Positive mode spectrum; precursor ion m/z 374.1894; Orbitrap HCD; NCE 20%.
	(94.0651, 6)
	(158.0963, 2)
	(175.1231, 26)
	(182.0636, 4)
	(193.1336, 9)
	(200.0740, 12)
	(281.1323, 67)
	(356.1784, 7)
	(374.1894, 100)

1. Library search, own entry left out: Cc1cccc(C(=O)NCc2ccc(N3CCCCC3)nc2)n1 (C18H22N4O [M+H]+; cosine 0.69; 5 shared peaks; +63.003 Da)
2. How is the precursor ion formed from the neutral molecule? [M+H]+
3. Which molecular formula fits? C20H27N3O2S
4. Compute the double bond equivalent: 9
5. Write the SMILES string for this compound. Cc1sc(CC(=O)N2CCC(O)(Cc3ccncc3)CC2)nc1C(C)C
